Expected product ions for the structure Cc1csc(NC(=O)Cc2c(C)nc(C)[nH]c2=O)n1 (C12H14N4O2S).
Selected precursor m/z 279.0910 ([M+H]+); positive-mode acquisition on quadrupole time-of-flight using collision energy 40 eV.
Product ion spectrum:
DOMINANT [> 30 %] at m/z 115.0334 [C4H7N2S+] 137.0718 [C7H9N2O+].
INTERMEDIATE [5–30 %] at m/z 96.0451.
MINOR [≤ 5 %] at m/z 73.0109 88.0221 117.0295 165.0669 [C8H9N2O2+].
